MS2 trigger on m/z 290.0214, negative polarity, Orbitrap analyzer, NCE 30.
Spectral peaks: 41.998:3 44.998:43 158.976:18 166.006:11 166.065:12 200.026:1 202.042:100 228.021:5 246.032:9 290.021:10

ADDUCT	[M-H]-
NEUTRAL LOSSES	CO2 (carbon dioxide) to 246.032
FORMULA	C14H10ClNO4
CLASS	Benzene and substituted derivatives / Benzoic acids and derivatives
SMILES	O=C(O)c1ccccc1Nc1cc(Cl)ccc1C(=O)O
NAME	Lobenzarit
